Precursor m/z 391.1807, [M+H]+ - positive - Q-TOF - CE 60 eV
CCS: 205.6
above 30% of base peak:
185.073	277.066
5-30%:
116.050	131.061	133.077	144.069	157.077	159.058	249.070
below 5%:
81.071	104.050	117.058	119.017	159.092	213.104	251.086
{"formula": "C19H26N4O3S", "smiles": "Cc1nc2cc(C(=O)NC3CCCCC3N)ccc2n1C1CCS(=O)(=O)C1"}
